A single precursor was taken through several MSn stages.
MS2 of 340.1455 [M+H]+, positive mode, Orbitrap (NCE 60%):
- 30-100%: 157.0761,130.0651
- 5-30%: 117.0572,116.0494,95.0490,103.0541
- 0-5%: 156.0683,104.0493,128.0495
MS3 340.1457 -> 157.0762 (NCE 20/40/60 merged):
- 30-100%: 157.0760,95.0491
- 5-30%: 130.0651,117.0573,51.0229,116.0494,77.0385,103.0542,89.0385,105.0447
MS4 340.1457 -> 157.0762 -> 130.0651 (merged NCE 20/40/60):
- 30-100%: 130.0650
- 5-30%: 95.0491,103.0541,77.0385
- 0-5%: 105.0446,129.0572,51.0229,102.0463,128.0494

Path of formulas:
C19H19FN3O2+ -(C9H10FNO2)-> C10H9N2+ -(CHN)-> C9H8N+
Which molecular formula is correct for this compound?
C19H18FN3O2
Q: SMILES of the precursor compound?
COc1cccc(C(=O)N(C)Cc2ccn(-c3ccccc3)n2)c1F
